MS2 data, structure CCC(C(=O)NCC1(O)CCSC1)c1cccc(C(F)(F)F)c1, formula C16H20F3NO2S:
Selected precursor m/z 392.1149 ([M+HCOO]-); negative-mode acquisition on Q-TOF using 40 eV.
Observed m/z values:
30-100%: 187.074
5-30%: 158.028 171.042
0-5%: 167.068 185.058 298.106 346.110
CCS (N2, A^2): 187.4
